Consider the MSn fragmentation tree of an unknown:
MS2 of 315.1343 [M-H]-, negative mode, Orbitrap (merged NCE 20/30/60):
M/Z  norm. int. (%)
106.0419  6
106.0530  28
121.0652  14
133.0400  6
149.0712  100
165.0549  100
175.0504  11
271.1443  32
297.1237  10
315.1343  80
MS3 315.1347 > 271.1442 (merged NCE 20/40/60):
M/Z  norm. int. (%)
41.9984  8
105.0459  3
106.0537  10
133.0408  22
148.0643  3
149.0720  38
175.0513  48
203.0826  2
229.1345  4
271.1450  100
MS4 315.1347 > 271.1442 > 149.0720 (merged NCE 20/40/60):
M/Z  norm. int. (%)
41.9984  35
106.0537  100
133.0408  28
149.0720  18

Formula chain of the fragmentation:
C17H19N2O4- -(CO2)-> C16H19N2O2- -(C8H10O)-> C8H9N2O-
Proposed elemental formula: C17H20N2O4. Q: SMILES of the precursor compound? CC(=O)Nc1ccc(NC(=O)C2CC(C)=CCC2C(=O)O)cc1. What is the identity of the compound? 6-[(4-acetamidophenyl)carbamoyl]-4-methylcyclohex-3-ene-1-carboxylic acid.
